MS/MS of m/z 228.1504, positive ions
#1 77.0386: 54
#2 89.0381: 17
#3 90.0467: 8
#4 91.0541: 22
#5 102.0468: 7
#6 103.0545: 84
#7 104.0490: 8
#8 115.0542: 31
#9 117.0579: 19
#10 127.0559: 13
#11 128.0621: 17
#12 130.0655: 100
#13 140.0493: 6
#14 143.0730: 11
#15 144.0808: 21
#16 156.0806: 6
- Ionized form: [M+H-H2O]+
- What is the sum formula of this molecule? C14H19N3O
- Peak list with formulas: 130.0655 C9H8N+, 115.0542 C9H7+, 103.0545 C8H7+, 91.0541 C7H7+, 77.0386 C6H5+
- Top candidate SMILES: CC(CCn1cccn1)Nc1cccc(CO)c1
- Instrument: Bruker timsTOF Pro 2
- Which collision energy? 60 eV
- CCS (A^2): 146.6
